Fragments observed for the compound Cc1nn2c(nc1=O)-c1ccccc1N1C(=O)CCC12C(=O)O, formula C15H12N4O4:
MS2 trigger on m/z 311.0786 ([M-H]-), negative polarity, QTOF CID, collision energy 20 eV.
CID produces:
Product m/z, rel_int, label
186.067, 4, C10H8N3O-
197.071, 3, 
198.067, 100, C11H8N3O-
211.087, 18, 
214.062, 14, C11H8N3O2-
224.082, 5, C13H10N3O-
226.062, 43, C12H8N3O2-
267.088, 22, C14H11N4O2-
Ion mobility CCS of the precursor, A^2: 168.8
